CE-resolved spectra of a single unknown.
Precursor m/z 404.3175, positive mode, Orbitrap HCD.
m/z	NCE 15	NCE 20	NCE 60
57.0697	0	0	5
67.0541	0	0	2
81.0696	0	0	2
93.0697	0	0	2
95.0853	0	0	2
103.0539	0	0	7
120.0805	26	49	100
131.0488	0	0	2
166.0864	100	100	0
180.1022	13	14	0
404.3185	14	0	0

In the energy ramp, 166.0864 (C9H12NO2+) starts as the base peak and 120.0805 (C8H10N+) ends as it.
{"adduct": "[M+H]+", "fragments": "180.1022 C10H14NO2+, 166.0864 C9H12NO2+, 120.0805 C8H10N+", "formula": "C25H41NO3", "class": "Carboxylic acids and derivatives / Amino acids, peptides, and analogues", "smiles": "CC(C)CCCCCCCCCCCCC(=O)NC(Cc1ccccc1)C(=O)O"}
